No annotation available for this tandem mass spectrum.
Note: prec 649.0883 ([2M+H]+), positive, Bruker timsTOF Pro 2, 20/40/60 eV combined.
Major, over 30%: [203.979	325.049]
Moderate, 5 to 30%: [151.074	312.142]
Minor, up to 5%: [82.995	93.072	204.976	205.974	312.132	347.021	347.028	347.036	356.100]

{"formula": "C11H14F2N2O3S2", "smiles": "CNS(=O)(=O)c1csc(C(=O)N(CC(F)F)C2CC2)c1"}
